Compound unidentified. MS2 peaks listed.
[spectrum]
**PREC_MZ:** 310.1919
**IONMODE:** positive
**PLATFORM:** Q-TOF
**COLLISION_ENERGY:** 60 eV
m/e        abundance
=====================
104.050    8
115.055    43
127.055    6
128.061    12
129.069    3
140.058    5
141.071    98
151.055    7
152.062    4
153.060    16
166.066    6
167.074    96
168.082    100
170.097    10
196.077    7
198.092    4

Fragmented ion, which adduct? [M+H]+
Which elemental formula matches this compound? C19H23N3O
2D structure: c1(C)nc(-c2ccccc2)ccc1C(=O)N1CCC(CN)CC1
